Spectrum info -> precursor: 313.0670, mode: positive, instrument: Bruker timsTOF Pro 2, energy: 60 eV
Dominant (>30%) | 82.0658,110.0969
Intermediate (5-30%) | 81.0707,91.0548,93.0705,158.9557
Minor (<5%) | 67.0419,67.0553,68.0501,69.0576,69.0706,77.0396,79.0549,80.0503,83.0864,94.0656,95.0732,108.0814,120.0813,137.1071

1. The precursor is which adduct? [M+H]+
2. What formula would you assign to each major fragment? 158.9557 C4H4BrN2+, 110.0969 C7H12N+, 108.0814 C7H10N+, 93.0705 C7H9+, 91.0548 C7H7+, 82.0658 C5H8N+, 81.0707 C6H9+, 80.0503 C5H6N+
3. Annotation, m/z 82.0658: C5H8N+
4. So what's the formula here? C12H17BrN4O
5. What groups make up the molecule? amide; secondary amine; pyrrolidine; pyrazole; aryl bromide
6. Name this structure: rac-(3aR,6aS)-N-[(4-bromo-1H-pyrazol-5-yl)methyl]-octahydrocyclopenta[b]pyrrole-3a-carboxamide
7. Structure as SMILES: O=C(NCc1[nH]ncc1Br)C12CCCC1NCC2
